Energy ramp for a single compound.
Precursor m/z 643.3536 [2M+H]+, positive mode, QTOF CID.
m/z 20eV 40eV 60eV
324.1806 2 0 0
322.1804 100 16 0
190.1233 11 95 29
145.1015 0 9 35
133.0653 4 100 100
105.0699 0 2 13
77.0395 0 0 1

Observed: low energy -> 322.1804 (C21H24NO2+) base peak; high energy -> 133.0653 (C9H9O+) base peak.
1. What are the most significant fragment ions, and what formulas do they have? 322.1804 C21H24NO2+, 190.1233 C12H16NO+, 145.1015 C11H13+, 133.0653 C9H9O+, 105.0699 C8H9+
2. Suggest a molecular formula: C21H23NO2
3. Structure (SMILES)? O=C(Cc1ccc2c(c1)CCCC2)NC1CCOc2ccccc21
